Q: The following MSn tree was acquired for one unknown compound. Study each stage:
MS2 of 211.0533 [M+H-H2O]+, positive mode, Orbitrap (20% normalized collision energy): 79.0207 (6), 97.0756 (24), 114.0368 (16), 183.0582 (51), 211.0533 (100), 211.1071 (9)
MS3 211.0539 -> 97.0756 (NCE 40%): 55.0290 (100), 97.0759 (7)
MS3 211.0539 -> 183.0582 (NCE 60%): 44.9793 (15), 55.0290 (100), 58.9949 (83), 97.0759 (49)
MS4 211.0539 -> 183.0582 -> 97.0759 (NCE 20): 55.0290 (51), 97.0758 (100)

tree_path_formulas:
C9H11N2O2S+ -(C4H2O2S)-> C5H9N2+
C9H11N2O2S+ -(CO)-> C8H11N2OS+ -(C3H2OS)-> C5H9N2+
- Composition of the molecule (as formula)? C9H12N2O3S
- Annotated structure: O=C(O)CC1SC(N2CCCC2)=NC1=O
